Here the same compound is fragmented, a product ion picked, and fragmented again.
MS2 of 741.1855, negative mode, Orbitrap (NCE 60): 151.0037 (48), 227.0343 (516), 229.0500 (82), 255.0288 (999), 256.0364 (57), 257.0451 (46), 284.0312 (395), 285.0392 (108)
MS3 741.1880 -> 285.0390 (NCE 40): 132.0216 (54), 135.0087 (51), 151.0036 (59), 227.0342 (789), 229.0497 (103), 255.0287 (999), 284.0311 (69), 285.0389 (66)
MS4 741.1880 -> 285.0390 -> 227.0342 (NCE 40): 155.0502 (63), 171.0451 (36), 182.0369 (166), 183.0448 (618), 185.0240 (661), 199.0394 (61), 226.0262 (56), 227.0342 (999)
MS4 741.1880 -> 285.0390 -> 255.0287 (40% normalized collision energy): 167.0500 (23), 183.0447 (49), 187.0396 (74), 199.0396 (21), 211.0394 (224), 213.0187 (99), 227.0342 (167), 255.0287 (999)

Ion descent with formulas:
C32H37O20- -(C17H28O14)-> C15H9O6- -(C2H2O2)-> C13H7O4-
C32H37O20- -(C17H28O14)-> C15H9O6- -(CH2O)-> C14H7O5-
Which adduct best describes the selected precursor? [M-H]-. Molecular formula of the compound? C32H38O20. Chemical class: Phenylpropanoids and polyketides > Flavonoids > Flavonoid glycosides. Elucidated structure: c1(OC2OC(CO)C(O)C(OC3OC(CO)C(O)C(O)C3OC3OCC(O)C(O)C3O)C2O)c(-c2ccc(O)cc2)oc2cc(O)cc(O)c2c1=O.
